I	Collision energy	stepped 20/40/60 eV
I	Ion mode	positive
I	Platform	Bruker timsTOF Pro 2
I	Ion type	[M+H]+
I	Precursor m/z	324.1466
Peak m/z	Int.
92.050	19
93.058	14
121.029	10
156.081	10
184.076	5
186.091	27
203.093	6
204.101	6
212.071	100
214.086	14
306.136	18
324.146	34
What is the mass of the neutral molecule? 323.1382. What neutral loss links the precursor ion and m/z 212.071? C4H8N4. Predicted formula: C17H17N5O2. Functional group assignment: amide; benzene ring; pyridine. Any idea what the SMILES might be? c1c(OCc2cccnc2)cccc1C(=O)Nc1nc(C)n(C)n1.
